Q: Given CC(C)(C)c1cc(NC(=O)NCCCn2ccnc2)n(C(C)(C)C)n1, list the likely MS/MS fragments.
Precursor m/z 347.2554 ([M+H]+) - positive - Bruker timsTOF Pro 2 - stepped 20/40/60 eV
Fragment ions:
110.0354 7
140.1191 5 C7H14N3+
152.0824 11 C7H10N3O+
166.0983 100 C8H12N3O+
195.1244 13 C9H15N4O+
223.1559 89 C11H19N4O+
279.2183 9 C15H27N4O+
291.1935 48 C14H23N6O+
347.2564 26 C18H31N6O+
